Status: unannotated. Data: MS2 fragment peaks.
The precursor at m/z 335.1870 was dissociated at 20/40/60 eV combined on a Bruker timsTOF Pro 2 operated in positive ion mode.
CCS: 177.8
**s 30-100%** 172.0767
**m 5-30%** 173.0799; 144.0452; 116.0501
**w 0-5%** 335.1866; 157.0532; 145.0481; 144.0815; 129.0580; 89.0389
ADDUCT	[M+H]+
FORMULA	C20H22N4O
SMILES	CCn1cc(C(=O)N2CCN(c3ccccn3)CC2)c2ccccc21
